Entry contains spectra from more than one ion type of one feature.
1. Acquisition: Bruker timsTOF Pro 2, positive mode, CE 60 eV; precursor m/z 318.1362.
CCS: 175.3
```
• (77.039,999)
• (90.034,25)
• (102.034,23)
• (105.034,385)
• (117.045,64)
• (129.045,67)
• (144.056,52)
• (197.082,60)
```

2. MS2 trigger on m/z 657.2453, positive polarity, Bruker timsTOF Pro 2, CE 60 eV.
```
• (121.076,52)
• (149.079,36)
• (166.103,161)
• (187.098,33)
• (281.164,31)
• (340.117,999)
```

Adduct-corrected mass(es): 317.1289 from 318.1362 as [M+H]+, 317.1280 from 657.2453 as [2M+Na]+.
Deduce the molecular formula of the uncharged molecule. C18H15N5O. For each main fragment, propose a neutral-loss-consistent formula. from the [M+H]+ precursor, 197.082 C11H9N4+, 105.034 C7H5O+, 77.039 C6H5+. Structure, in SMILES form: CC(NC(=O)c1ccccc1)c1nc2c3ccccc3ncn2n1.
